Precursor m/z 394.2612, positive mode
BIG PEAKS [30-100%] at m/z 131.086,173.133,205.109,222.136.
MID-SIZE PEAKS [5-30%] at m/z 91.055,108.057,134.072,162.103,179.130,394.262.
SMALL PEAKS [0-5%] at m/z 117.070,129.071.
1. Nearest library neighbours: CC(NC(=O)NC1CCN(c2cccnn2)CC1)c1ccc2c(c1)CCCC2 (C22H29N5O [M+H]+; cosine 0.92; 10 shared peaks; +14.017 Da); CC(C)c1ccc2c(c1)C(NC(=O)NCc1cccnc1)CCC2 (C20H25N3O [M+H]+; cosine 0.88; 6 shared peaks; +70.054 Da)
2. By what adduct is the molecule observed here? [M+H]+
3. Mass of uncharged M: 393.2529
4. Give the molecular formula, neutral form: C23H31N5O
5. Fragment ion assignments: 222.136 C10H16N5O+, 205.109 C10H13N4O+, 179.130 C9H15N4+, 173.133 C13H17+, 162.103 C9H12N3+, 134.072 C7H8N3+, 131.086 C10H11+, 108.057 C5H6N3+
6. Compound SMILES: C1(NC(=O)NC2CCCc3ccc(C(C)C)cc32)CCN(c2cccnn2)CC1
7. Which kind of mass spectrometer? Bruker timsTOF Pro 2
8. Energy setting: stepped 20/40/60 eV
9. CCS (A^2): 198.0
